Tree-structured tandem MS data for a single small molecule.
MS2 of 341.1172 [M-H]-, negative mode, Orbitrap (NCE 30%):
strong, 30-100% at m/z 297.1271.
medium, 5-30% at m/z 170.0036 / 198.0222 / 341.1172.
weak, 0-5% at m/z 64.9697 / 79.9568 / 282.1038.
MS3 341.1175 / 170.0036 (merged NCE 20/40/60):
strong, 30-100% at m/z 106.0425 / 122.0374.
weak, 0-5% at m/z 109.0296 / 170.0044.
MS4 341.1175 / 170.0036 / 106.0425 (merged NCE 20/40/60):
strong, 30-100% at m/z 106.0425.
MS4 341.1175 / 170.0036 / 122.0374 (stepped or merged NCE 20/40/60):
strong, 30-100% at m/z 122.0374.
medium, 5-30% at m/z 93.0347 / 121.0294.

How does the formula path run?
C15H21N2O5S-, minus C8H15N2O2 gives C7H6O3S-, minus O2S gives C7H6O-
C15H21N2O5S-, minus C8H15N2O2 gives C7H6O3S-, minus OS gives C7H6O2-
From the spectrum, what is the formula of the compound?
C15H22N2O5S
Identify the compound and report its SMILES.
COc1ccc(S(=O)(=O)N2CCCN(CC(=O)O)CC2)cc1C
